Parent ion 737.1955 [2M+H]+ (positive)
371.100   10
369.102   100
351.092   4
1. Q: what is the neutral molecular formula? C17H18ClFN2O4
2. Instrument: Bruker timsTOF Pro 2
3. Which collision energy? 20 eV
4. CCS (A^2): 259.6
